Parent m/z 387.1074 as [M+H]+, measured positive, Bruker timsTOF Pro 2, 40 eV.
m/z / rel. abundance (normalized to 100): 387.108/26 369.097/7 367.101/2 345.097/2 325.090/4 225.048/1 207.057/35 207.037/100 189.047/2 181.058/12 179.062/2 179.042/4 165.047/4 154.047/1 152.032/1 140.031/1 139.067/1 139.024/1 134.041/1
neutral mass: 386.0991
precursor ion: C19H14F3N4O2+
fragments: 369.097 C19H12F3N4O+, 207.057 C10H8FN2O2+
formula: C19H13F3N4O2
groups: amide, lactam, benzene ring, pyrazole, aryl fluoride
smiles: O=C1CCc2cc(NC(=O)c3ccn(-c4c(F)cccc4F)n3)c(F)cc2N1
